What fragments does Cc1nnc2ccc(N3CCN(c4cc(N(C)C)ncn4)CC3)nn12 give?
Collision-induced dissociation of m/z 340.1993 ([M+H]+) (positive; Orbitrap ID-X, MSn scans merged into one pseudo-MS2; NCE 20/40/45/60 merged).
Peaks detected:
strong: 95.0602, 165.1134 [C8H13N4+], 191.1290 [C10H15N4+], 340.1990 [C16H22N9+]. medium: 80.0368 [C4H4N2+], 176.0930 [C8H10N5+]. weak: 108.0807, 176.1056 [C9H12N4+].
